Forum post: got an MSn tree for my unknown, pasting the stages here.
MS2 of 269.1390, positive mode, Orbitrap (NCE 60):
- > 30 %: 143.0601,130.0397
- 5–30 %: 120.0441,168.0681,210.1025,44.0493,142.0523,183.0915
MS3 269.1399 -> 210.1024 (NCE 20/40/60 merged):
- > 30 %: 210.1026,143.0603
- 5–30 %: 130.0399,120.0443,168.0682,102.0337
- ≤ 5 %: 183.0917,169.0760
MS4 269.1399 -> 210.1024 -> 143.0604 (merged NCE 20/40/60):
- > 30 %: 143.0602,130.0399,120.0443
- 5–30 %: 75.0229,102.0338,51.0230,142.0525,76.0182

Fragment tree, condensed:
C15H17N4O+ -(C2H5NO)-> C13H12N3+
So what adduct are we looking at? [M+H]+. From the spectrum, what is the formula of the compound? C15H16N4O. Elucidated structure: N(C(C)=O)C(C)c1cnn(-c2ccc(C#N)cc2)c1C.
